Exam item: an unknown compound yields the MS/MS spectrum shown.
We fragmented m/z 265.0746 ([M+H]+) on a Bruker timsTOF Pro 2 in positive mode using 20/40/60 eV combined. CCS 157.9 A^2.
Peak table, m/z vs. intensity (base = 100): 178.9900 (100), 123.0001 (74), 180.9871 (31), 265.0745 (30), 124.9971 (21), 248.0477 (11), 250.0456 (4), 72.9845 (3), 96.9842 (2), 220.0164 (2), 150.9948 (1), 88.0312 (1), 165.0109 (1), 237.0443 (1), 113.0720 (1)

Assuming [M+H]+, subtracting the adduct gives 265.0746 - 1.0073 = 264.0673 Da for the neutral.
Entry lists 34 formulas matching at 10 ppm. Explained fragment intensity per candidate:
C8H10F2N4O4 +1.2 ppm, 74%
C5H15Cl2FN6O +1.8 ppm, 45%
C6H12F4N4OS +2.0 ppm, 46%
C13H13ClN2O2 +2.9 ppm, 77%
C12H13N2O3P +3.6 ppm, 76%
Best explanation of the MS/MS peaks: C13H13ClN2O2 (+2.9 ppm, RDBE 8).
Product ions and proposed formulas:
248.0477 C13H11ClNO2+, loss of ammonia (H3N)
178.9900 C9H4ClO2+, loss of C4H10N2
123.0001 C7H4Cl+, loss of C6H10N2O2
Bond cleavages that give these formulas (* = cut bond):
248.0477 *C1CCN(C(=O)c2cc3cccc(Cl)c3o2)C1
178.9900 *C(=O)c1cc2cccc(Cl)c2o1
Solution: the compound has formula C13H13ClN2O2 and SMILES NC1CCN(C(=O)c2cc3cccc(Cl)c3o2)C1.
